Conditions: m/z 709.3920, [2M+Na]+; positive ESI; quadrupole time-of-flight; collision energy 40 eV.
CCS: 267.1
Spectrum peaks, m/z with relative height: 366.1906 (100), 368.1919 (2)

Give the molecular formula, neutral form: C18H25N5O2.
